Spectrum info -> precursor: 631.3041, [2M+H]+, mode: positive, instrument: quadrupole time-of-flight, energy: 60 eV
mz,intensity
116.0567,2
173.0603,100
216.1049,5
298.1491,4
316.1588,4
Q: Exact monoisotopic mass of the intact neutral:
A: 315.1471
Q: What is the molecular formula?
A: C18H21NO4
Q: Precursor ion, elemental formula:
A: C36H43N2O8+
Q: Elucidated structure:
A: c1(C)cccc2c(C)c(C(=O)N3CCOC4COCCC43)oc12
